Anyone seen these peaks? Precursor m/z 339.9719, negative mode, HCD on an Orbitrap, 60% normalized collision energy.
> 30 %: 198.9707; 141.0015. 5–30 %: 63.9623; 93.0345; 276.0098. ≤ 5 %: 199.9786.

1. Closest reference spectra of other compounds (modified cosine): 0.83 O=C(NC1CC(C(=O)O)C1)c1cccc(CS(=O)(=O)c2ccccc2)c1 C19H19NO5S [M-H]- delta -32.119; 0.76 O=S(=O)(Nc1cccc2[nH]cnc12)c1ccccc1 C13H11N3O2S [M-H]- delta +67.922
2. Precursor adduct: [M-H]-
3. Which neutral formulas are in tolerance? C13H9Cl2N3O2S (-0.2 ppm), C11H2ClF6N3O (+0.3 ppm), C17H5F2NOS2 (+3.3 ppm), C7H3F4N7OS2 (+4.4 ppm); 49 CHNOPSFCl formulas within 5 ppm
4. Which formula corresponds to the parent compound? C13H9Cl2N3O2S
5. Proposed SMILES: O=S(=O)(Nc1nc2cc(Cl)c(Cl)cc2[nH]1)c1ccccc1
